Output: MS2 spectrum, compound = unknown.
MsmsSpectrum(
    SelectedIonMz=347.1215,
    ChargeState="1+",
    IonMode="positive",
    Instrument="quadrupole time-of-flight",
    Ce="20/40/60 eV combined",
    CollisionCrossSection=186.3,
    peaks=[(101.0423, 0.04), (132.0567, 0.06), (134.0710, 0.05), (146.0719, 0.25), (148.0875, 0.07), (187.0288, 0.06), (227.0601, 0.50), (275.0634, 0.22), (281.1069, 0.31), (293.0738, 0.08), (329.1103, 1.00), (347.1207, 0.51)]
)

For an [M+H]+ ion, the uncharged species has mass 347.1215 - 1.0073 = 346.1142 Da.
90 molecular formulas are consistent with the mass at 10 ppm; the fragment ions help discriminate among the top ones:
C21H18N2OS +0.7 ppm, 100%
C11H16F2N8OS +1.8 ppm, 100%
C13H22N4O3S2 +2.6 ppm, 100%
Fragment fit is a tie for C13H22N4O3S2 and C21H18N2OS. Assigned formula C13H22N4O3S2 (+2.6 ppm, RDBE 5).
MS2 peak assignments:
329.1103 C13H21N4O2S2+, loss of water (H2O)
293.0738 C9H17N4O3S2+, loss of C4H6
281.1069 C12H17N4O2S+, loss of CH6OS
275.0634 C9H15N4O2S2+, loss of C4H8O
227.0601 C8H11N4O2S+, loss of C5H12OS
148.0875 C8H10N3+, loss of C5H13NO3S2
146.0719 C8H8N3+, loss of C5H15NO3S2
Cleaved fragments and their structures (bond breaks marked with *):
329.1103 *C(C)(CNc1ccc(S(=O)(=O)NCC2CC2)nn1)CSC
293.0738 *NS(=O)(=O)c1ccc(NCC(C)(O)CSC)nn1
281.1069 *CC(*)(C)CNc1ccc(S(=O)(=O)NCC2CC2)nn1
275.0634 *NS(=O)(=O)c1ccc(NCC(*)(C)CSC)nn1
The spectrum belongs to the C13H22N4O3S2 compound CSCC(C)(O)CNc1ccc(S(=O)(=O)NCC2CC2)nn1.
